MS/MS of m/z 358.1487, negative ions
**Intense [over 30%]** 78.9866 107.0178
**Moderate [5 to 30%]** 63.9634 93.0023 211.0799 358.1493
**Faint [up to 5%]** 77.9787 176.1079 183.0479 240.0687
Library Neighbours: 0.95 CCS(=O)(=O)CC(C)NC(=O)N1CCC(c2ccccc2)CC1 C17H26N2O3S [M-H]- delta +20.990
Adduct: [M-H]-
Formula: C20H25NO3S
Smiles: CC(NC(=O)C(C)S(=O)(=O)CCCc1ccccc1)c1ccccc1
Instrument: Bruker timsTOF Pro 2
Collision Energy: stepped 20/40/60 eV
Ccs: 187.5
